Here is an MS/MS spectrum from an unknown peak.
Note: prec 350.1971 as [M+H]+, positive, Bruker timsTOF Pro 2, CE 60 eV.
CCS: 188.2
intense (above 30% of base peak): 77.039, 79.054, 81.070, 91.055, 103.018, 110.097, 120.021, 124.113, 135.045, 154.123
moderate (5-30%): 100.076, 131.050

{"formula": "C19H27NO5", "smiles": "c1(C(=O)OC)ccc(OCC(O)CN2CCOC3CCCCC32)cc1"}
